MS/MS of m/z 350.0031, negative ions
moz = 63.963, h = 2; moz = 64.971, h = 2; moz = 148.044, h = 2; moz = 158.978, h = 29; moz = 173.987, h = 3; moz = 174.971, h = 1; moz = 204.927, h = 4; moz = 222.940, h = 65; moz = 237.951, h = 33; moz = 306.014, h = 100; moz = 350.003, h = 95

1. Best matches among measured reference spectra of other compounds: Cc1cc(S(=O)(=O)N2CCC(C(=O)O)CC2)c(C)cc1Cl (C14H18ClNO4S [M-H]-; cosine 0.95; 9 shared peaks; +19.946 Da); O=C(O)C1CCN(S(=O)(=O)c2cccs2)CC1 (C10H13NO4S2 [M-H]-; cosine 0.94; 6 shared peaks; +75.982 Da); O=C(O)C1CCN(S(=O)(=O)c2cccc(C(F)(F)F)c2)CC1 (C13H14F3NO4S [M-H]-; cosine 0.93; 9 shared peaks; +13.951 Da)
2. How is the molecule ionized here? [M-H]-
3. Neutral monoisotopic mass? 351.0099
4. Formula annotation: C13H15Cl2NO4S
5. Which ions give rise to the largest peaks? 306.014 C12H14Cl2NO2S-, 237.951 C7H6Cl2NO2S-, 222.940 C7H5Cl2O2S-
6. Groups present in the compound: carboxylic acid, sulfonamide, benzene ring, piperidine, aryl chloride
7. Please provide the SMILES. Cc1cc(Cl)c(Cl)cc1S(=O)(=O)N1CCC(C(=O)O)CC1
8. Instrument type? Bruker timsTOF Pro 2
9. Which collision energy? stepped 20/40/60 eV
10. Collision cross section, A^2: 178.8
